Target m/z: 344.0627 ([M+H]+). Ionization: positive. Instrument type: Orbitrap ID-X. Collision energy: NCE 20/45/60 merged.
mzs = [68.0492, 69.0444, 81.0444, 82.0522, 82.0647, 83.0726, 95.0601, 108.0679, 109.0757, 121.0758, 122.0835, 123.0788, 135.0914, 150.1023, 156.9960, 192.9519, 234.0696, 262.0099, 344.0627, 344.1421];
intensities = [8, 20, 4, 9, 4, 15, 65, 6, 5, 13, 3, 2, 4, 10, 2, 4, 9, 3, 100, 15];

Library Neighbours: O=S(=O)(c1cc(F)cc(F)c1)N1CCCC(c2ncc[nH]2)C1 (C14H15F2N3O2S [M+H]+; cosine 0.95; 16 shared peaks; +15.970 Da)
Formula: C14H15ClFN3O2S
Precursor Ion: C14H16ClFN3O2S+
Fragments: 150.1023 C8H12N3+, 121.0758 C7H9N2+, 95.0601 C5H7N2+, 83.0726 C5H9N+, 69.0444 C3H5N2+
Rdbe: 8
Smiles: O=S(=O)(c1cc(Cl)ccc1F)N1CCCC(c2ncc[nH]2)C1
